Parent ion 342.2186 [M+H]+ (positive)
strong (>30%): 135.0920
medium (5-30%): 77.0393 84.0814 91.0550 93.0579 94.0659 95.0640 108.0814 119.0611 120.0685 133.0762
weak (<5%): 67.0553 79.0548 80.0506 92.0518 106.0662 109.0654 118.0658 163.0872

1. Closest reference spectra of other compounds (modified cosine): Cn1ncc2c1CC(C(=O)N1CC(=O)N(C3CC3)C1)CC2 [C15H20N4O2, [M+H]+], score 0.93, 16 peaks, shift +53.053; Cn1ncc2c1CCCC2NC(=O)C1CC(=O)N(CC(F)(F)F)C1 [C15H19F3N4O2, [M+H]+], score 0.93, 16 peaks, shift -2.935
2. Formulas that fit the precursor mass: C10H28FN9OS (-2.4 ppm), C20H27N3O2 (+2.9 ppm), C13H24FN9O (+7.4 ppm), C17H28F5N (-8.4 ppm), C14H32ClN3O4 (+9.3 ppm); 28 CHNOPSFCl formulas within 10 ppm
3. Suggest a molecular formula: C20H27N3O2
4. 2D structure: CCc1ccc(C2CCCCN2C(=O)C2CCc3cnn(C)c3C2)o1
5. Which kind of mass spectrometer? Bruker timsTOF Pro 2
6. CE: 60 eV
7. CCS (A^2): 187.8
